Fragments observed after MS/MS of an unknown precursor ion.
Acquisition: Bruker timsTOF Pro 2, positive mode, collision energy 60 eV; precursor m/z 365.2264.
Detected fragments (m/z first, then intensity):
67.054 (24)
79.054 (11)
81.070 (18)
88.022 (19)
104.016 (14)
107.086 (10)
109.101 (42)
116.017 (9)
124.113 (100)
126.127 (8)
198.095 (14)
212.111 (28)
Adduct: [M+H]+. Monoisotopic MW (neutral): 364.2184. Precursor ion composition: C20H33N2O2S+. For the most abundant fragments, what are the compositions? 212.111 C11H18NOS+; 124.113 C8H14N+; 109.101 C8H13+. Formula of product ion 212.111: C11H18NOS+. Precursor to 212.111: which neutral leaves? C9H15NO. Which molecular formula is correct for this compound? C20H32N2O2S. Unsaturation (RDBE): 6. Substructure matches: amide; thioether; pyrrolidine. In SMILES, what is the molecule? O=C(CSCC(=O)N1CCC2CCCCC21)N1CCC2CCCCC21.
